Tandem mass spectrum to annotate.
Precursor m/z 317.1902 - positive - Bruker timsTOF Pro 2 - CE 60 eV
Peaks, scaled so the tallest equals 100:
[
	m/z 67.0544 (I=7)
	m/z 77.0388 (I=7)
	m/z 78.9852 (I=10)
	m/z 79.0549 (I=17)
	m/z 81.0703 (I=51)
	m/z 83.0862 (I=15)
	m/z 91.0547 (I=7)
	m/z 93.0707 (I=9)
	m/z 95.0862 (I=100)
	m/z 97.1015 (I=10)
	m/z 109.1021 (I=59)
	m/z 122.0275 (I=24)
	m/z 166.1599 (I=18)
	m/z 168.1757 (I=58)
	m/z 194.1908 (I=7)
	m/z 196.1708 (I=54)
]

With [M+H]+ as the ion type, we get M = 317.1902 - 1.0073 = 316.1829.
Even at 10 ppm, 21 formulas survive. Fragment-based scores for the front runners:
C13H22F2N6O +1.9 ppm, 96%
C15H28N2O3S +2.7 ppm, 100%
C12H24N6O4 -9.4 ppm, 91%
C15H25FN2O4 +9.8 ppm, 92%
Annotation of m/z 78.9852 as CH3O2S+ requires C15H28N2O3S; C13H22F2N6O cannot supply it.
Record: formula C15H28N2O3S; mass accuracy +2.7 ppm; RDBE 3; chosen by fragment support.
Interpreting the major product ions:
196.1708 C12H22NO+, loss of C3H7NO2S
168.1757 C11H22N+, loss of C4H7NO3S
166.1599 C11H20N+, loss of C4H9NO3S
122.0275 C3H8NO2S+, loss of C12H21NO
109.1021 C8H13+, loss of C7H16N2O3S
95.0862 C7H11+, loss of C8H18N2O3S
83.0862 C6H11+, loss of C9H18N2O3S
81.0703 C6H9+, loss of C9H20N2O3S
79.0549 C6H7+, loss of C9H22N2O3S
This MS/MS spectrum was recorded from CC(NS(C)(=O)=O)C(=O)N1CCCC2(CCCCCC2)C1, which has the formula C15H28N2O3S.
